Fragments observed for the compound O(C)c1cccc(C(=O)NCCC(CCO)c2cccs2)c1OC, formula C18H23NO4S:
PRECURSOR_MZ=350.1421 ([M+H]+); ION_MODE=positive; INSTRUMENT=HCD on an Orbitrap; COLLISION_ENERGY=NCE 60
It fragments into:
(165.055;100); (122.036;36); (168.042;8);
(150.031;8); (121.028;6); (95.049;5);
(79.054;4); (109.028;3); (109.065;3);
(137.023;2)
